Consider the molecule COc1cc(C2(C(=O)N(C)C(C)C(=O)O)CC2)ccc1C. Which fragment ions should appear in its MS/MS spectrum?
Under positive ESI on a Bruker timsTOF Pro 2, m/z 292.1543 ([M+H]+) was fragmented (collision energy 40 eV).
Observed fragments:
high (30-100%) | 91.055 [C7H7+] 105.070 [C8H9+] 146.073 [C10H10O+] 161.097 [C11H13O+]
mid (5-30%) | 121.065 [C8H9O+] 129.071 [C10H9+] 131.051 [C9H7O+] 131.087 [C10H11+]
